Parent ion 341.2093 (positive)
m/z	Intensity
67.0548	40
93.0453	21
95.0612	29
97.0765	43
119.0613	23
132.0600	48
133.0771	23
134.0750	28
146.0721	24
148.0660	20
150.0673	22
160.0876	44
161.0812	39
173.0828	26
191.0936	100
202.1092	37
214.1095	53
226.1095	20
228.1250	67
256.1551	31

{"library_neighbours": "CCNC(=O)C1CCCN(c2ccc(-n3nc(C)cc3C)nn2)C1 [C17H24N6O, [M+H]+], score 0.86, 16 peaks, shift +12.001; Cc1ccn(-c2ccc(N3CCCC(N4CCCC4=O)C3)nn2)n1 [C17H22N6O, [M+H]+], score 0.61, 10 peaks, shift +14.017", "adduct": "[M+H]+", "candidate_formulas": "C18H24N6O (+2.5 ppm), C17H28N2O5 (+6.5 ppm), C16H34Cl2N2O (-8.2 ppm); 33 CHNOPSFCl formulas within 10 ppm", "formula": "C18H24N6O", "fragments": "228.1250 C12H14N5+; 214.1095 C11H12N5+; 160.0876 C9H10N3+", "smiles": "Cc1cc(C)n(-c2ccc(N3CCCC(C(=O)NC4CC4)C3)nn2)n1", "instrument": "Bruker timsTOF Pro 2", "collision_energy": "60 eV", "ccs": "187.7"}
